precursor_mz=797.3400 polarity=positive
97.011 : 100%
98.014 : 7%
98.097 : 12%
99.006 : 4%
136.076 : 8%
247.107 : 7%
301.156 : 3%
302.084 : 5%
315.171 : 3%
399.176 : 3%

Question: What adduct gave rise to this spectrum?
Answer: [2M+H]+
Question: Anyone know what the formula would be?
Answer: C22H26N2O3S
Question: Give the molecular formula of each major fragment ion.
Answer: 302.084 C16H16NO3S+; 301.156 C17H21N2O3+; 136.076 C8H10NO+; 98.097 C6H12N+; 97.011 C5H5S+
Question: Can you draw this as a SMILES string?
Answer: COc1ccc(N(Cc2cccs2)C(=O)C2CC(=O)N(C3CCCC3)C2)cc1
Question: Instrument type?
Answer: Bruker timsTOF Pro 2
Question: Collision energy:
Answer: 60 eV
Question: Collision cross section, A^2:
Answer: 288.9
